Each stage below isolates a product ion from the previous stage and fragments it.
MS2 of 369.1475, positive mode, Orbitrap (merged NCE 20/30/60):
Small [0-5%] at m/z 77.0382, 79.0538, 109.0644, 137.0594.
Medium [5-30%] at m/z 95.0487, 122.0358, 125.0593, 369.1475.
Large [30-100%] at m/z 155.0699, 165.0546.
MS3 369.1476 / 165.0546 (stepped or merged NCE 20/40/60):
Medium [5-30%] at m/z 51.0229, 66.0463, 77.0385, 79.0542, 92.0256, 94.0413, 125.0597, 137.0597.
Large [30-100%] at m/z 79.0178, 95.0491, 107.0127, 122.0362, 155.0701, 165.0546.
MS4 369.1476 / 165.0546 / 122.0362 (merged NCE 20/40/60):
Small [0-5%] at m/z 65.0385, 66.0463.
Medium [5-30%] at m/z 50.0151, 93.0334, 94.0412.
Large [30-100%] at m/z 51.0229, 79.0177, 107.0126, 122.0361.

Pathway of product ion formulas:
C17H25N2O5S+, minus C8H16N2O2S gives C9H9O3+, minus C2H3O gives C7H6O2+
ADDUCT	[M+H]+
FORMULA	C17H24N2O5S
SMILES	COc1cc(OC)cc(C(=O)N2CCN(C3CCS(=O)(=O)C3)CC2)c1
